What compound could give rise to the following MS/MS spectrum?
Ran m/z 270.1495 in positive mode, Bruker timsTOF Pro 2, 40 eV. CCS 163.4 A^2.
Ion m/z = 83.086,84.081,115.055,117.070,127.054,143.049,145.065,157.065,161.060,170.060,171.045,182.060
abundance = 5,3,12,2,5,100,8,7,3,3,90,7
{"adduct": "[M+H]+", "neutral_mass": "269.1416", "precursor_ion": "C17H20NO2+", "fragments": "171.045 C11H7O2+; 157.065 C11H9O+; 145.065 C10H9O+; 143.049 C10H7O+; 115.055 C9H7+", "formula": "C17H19NO2", "rdbe": "9", "groups": "amide, phenol, benzene ring, pyrrolidine", "smiles": "CC1CCN(C(=O)c2cccc3cc(O)ccc23)C1C", "name": "5-(2,3-dimethylpyrrolidine-1-carbonyl)naphthalen-2-ol"}
